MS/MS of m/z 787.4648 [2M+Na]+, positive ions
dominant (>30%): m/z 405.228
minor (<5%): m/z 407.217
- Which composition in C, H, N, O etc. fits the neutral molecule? C22H30N4O2
- Which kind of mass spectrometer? Bruker timsTOF Pro 2
- Energy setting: 20 eV
- CCS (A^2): 282.8
